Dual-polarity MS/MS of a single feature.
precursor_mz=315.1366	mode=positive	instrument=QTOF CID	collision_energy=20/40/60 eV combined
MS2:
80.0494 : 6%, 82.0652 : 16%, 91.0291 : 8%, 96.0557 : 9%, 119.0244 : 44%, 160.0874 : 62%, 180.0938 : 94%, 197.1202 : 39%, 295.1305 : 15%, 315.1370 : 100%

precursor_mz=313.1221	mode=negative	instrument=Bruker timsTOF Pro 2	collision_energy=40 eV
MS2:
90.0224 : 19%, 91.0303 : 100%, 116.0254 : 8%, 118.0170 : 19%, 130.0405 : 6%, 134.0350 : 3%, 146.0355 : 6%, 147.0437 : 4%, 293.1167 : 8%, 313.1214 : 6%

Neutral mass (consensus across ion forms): 314.1293 from 315.1366 as [M+H]+, 314.1294 from 313.1221 as [M-H]-
1. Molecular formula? C15H15FN6O
2. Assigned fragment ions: from the [M+H]+ precursor, 197.1202 C9H14FN4+; 180.0938 C9H11FN3+; 160.0874 C9H10N3+; 119.0244 C6H3N2O+; 82.0652 C5H8N+
3. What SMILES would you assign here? N#Cc1cc(C(=O)NCC2CC(F)CN2c2cccnn2)c[nH]1
